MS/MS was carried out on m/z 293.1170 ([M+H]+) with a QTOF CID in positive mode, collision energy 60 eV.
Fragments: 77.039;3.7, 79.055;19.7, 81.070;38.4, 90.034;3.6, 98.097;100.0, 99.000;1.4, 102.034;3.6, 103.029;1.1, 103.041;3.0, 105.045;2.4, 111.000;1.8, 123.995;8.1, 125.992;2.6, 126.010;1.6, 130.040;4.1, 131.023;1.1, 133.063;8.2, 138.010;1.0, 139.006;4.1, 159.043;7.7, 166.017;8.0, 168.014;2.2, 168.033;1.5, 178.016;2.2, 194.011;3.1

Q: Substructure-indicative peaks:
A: 77.039 = phenyl
Q: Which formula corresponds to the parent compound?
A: C14H17ClN4O
Q: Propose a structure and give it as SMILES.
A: NC1(C(=O)Nc2n[nH]c3c(Cl)cccc23)CCCCC1
Q: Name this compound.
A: 1-amino-N-(7-chloro-1H-indazol-3-yl)cyclohexane-1-carboxamide
